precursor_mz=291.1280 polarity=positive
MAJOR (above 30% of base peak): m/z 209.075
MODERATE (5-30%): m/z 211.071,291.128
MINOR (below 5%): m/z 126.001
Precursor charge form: [M+H]+
Neutral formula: C14H18N4OS
Write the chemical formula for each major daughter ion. 209.075 C10H13N2OS+
What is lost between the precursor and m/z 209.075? C4H6N2
Structural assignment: n1cc(C)cn1CC1CCCN1C(=O)c1scnc1C
Instrument: Bruker timsTOF Pro 2
Which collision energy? 20 eV
CCS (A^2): 166.8
